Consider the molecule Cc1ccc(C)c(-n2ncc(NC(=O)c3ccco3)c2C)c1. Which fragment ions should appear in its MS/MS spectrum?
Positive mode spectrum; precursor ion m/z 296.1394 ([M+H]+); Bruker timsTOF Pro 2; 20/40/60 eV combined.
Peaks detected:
{"mz_values": [296.140, 95.014, 158.097, 146.097, 105.071, 185.108, 201.126, 143.074],
 "intensity_values": [100, 33, 12, 9, 7, 7, 5, 4],
 "label": ["C17H18N3O2+", "C5H3O2+", "", "", "C8H9+", "C12H13N2+", "", ""]}
CCS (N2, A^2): 173.8
